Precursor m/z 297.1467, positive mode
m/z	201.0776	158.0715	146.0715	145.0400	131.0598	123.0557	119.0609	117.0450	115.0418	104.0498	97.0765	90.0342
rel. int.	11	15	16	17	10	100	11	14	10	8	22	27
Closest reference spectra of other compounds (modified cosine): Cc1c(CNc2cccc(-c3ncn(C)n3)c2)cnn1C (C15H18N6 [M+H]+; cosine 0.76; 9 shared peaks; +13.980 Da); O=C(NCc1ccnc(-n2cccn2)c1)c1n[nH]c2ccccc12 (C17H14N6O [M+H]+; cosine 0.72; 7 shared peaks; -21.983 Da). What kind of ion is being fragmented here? [M+H]+. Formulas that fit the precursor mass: C13H21N4O2P (-2.7 ppm), C15H16N6O (+2.9 ppm), C9H18F2N6O3 (-4.8 ppm); 31 CHNOPSFCl formulas within 10 ppm. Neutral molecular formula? C15H16N6O. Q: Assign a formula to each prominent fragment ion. 158.0715 C9H8N3+, 146.0715 C8H8N3+, 123.0557 C6H7N2O+, 97.0765 C5H9N2+, 90.0342 C6H4N+. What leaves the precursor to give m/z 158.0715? C6H9N3O. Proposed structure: n1c(-c2cccc(NC(=O)c3cc(C)nn3C)c2)ncn1C. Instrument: Bruker timsTOF Pro 2. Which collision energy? 60 eV.
